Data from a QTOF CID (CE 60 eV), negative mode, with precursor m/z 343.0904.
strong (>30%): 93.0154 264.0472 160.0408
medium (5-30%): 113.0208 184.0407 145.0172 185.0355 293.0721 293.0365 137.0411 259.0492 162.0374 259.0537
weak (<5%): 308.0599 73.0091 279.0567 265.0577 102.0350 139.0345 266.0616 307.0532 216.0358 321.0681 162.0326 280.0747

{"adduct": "[M-H]-", "formula": "C18H14F2N2O3", "smiles": "c1(C(=O)NC(C)c2ccc(F)cc2F)ccc2c(c1)C(=O)N(C)C2=O"}
